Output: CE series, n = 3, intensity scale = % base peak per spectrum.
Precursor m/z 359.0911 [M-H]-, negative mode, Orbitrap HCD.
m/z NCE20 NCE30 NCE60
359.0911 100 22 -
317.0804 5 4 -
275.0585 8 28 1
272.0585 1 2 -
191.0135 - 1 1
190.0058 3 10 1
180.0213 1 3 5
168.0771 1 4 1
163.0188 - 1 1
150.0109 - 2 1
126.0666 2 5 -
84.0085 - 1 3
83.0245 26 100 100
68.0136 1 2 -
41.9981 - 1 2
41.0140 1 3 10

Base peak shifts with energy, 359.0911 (C17H16ClN4O3-) first, then 83.0245 (C3H3N2O-) at the top of the ramp.
Question: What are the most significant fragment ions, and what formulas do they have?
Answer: 275.0585 C14H12ClN2O2-, 83.0245 C3H3N2O-
Question: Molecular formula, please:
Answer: C17H17ClN4O3
Question: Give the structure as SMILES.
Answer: Cc1nc(C2CN(C(=O)Cc3c[nH]c4ccc(Cl)cc34)CCO2)no1
